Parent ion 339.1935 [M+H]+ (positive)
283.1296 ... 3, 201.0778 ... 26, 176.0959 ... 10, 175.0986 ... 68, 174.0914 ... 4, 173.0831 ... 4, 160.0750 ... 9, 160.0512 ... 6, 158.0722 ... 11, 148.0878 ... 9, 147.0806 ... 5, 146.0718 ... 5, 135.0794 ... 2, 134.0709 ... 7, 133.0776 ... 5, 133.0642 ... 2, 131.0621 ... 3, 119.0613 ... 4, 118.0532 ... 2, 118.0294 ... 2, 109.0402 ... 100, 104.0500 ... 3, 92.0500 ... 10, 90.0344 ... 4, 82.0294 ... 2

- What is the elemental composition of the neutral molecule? C18H22N6O
- Label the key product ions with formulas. 201.0778 C10H9N4O+; 175.0986 C9H11N4+; 158.0722 C9H8N3+; 148.0878 C8H10N3+; 146.0718 C8H8N3+; 134.0709 C7H8N3+; 109.0402 C5H5N2O+; 92.0500 C6H6N+
- Unsaturation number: 11
- SMILES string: Cc1c(C(=O)Nc2cccc(-c3nncn3C)c2)cnn1C(C)(C)C
- Instrument: Bruker timsTOF Pro 2
- Which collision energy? 60 eV
- CCS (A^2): 194.2
